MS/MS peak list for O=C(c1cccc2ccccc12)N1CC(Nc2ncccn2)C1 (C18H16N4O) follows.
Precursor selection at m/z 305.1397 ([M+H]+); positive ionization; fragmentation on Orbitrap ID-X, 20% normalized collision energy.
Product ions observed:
Ion m/z: 108.056; 134.071; 152.082; 155.049; 305.140
Int.: 3; 26; 7; 23; 100
